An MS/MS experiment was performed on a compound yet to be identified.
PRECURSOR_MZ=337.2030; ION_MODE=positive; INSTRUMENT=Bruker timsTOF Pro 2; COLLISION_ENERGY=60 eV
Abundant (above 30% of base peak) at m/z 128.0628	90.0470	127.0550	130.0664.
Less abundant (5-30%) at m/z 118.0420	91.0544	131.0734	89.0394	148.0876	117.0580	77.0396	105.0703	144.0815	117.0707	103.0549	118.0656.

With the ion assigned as [M+H]+, the free molecule has mass 337.2030 - 1.0073 = 336.1957.
25 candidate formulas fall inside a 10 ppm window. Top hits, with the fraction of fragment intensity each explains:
C17H25FN4O2 -1.3 ppm, 100%
C20H24N4O +2.1 ppm, 100%
C17H28N4OS -7.9 ppm, 100%
Coverage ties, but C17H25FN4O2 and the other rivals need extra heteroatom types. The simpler C20H24N4O is right (+2.1 ppm; RDBE 11).
Assigned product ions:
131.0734 C9H9N+, loss of C11H16N3O
130.0664 C9H8N+, loss of C11H17N3O
128.0628 C10H8+, loss of C10H17N4O
127.0550 C10H7+, loss of C10H18N4O
118.0420 C6H4N3+, loss of C14H21NO
91.0544 C7H7+, loss of C13H18N4O; benzyl/tropylium
90.0470 C7H6+, loss of C13H19N4O
Suggested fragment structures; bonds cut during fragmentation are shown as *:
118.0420 *N(*)c1nc(C)cc(C)n1
91.0544 *Cc1ccc(*)cc1
90.0470 *Cc1ccc(*)cc1
What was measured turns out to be Cc1cc(C)nc(N(Cc2ccc(C(=O)NC3CC3)cc2)C2CC2)n1, i.e. C20H24N4O.
